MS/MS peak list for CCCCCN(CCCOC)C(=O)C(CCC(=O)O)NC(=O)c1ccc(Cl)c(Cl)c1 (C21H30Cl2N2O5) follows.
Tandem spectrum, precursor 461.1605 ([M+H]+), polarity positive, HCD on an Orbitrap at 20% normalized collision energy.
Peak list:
big peaks:
160.1696
mid-size peaks:
274.0035 301.9984
small peaks:
84.0444
